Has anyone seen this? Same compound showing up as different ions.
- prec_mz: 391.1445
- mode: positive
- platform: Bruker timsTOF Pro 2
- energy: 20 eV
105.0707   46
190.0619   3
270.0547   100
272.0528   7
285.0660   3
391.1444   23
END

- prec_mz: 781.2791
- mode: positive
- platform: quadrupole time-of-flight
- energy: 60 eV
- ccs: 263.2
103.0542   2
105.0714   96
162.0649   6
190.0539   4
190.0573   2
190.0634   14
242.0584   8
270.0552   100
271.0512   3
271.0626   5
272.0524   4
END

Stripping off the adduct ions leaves 390.1372 from 391.1445 as [M+H]+; 390.1359 from 781.2791 as [2M+H]+.
Determine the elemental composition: C18H22N4O4S
Which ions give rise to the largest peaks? from the [2M+H]+ precursor, 242.0584 C9H12N3O3S+; 162.0649 C8H8N3O+; 105.0714 C8H9+
Structure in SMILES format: Cc1ccc(CNC(=O)Cn2cnc3c(c2=O)CCN(S(C)(=O)=O)C3)cc1
Can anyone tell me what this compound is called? 2-{7-methanesulfonyl-4-oxo-3H,4H,5H,6H,7H,8H-pyrido[3,4-d]pyrimidin-3-yl}-N-[(4-methylphenyl)methyl]acetamide
